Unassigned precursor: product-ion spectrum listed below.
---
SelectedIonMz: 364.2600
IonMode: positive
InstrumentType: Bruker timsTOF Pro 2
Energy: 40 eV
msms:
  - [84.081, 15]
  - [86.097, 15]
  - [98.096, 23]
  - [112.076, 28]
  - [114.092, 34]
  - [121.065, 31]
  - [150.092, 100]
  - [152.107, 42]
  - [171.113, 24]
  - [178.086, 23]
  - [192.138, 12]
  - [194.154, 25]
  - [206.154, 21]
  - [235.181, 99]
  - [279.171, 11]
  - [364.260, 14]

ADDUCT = [M+H]+
FORMULA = C20H33N3O3
SMILES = O=C(CN1CCC2(CC1)CC2C(=O)N1CCCCC1)NCC1CCCO1
